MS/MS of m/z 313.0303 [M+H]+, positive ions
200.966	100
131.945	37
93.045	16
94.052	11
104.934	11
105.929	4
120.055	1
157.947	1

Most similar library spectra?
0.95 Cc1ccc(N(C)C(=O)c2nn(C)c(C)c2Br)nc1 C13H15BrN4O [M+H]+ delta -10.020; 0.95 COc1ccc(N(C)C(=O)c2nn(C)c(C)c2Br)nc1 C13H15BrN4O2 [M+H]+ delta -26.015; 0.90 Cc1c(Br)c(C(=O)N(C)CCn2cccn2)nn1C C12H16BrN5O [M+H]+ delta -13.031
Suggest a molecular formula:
C11H13BrN4O2
Major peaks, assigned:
200.966 C6H6BrN2O+; 94.052 C5H6N2+; 93.045 C5H5N2+
SMILES:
CCc1cnc(NC(=O)c2nn(C)c(C)c2Br)o1
What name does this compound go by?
4-bromo-N-(5-ethyl-1,3-oxazol-2-yl)-1,5-dimethyl-1H-pyrazole-3-carboxamide
Which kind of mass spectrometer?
Bruker timsTOF Pro 2
Collision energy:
60 eV
